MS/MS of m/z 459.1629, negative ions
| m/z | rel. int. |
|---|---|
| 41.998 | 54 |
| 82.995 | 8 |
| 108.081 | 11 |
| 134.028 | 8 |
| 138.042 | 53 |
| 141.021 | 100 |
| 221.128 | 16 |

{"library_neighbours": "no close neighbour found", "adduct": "[M-H]-", "formula": "C23H29ClN4O2S", "fragments": "41.998 CNO-", "diagnostic_ions": "41.998 = cyanate", "smiles": "c1(C(=O)NC(CC2CCCC2)C(=O)NC2CC2)ccc(CNc2cc(Cl)cnc2C)s1", "instrument": "Orbitrap ID-X", "collision_energy": "NCE 60%"}
